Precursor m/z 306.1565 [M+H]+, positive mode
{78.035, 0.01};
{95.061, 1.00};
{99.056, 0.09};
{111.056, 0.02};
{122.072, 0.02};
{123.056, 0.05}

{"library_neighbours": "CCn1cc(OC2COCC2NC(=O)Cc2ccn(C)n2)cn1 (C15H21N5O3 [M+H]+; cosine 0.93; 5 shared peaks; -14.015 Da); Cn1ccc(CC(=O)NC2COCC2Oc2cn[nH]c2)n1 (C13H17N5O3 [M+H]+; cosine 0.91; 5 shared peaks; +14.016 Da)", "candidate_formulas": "C14H19N5O3 (+1.4 ppm), C9H19F4N5O2 (+5.7 ppm), C14H22ClF2N3 (+7.2 ppm); 18 CHNOPSFCl formulas within 10 ppm", "formula": "C14H19N5O3", "rdbe": "8", "name": "2-(5-methyl-1H-pyrazol-3-yl)-N-[(3S,4S)-4-[(1-methyl-1H-pyrazol-4-yl)oxy]oxolan-3-yl]acetamide", "smiles": "Cc1cc(CC(=O)NC2COCC2Oc2cnn(C)c2)n[nH]1", "instrument": "Bruker timsTOF Pro 2", "collision_energy": "60 eV", "ccs": "168.4"}
